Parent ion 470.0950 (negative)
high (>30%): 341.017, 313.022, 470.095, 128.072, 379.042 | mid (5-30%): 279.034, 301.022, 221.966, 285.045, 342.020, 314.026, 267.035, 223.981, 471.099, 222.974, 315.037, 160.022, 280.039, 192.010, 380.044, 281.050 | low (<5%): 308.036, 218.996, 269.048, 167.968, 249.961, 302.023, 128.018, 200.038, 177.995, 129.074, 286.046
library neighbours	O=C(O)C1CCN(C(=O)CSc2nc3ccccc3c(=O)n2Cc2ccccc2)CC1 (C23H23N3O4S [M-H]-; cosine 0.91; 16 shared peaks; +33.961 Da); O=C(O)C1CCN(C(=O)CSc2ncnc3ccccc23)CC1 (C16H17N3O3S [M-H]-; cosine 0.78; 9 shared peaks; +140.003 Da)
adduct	[M-H]-
formula	C23H22ClN3O4S
rdbe	14
smiles	O=C(O)C1CCN(C(=O)CSc2nc3cc(Cl)ccc3c(=O)n2Cc2ccccc2)CC1
name	1-{2-[(3-benzyl-7-chloro-4-oxo-3,4-dihydroquinazolin-2-yl)sulfanyl]acetyl}piperidine-4-carboxylic acid
instrument	Bruker timsTOF Pro 2
collision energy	20/40/60 eV combined
ccs	211.1
